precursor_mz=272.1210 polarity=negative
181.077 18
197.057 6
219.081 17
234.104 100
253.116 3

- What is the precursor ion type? [M-H]-
- If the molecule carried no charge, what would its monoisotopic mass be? 273.1277
- Composition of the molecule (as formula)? C15H16FN3O
- Annotate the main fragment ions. 234.104 C15H12N3-; 219.081 C11H10FN3O-
- Best-matching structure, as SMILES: O=C(c1cc[nH]n1)N(Cc1ccccc1F)C1CCC1
- Instrument: Bruker timsTOF Pro 2
- Collision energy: 20 eV
- Collision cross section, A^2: 166.2
